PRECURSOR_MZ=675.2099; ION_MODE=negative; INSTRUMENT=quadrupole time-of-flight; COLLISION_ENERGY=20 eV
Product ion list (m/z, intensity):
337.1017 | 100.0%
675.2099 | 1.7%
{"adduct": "[2M-H]-", "neutral_mass": "338.1078", "formula": "C16H16F2N2O4"}
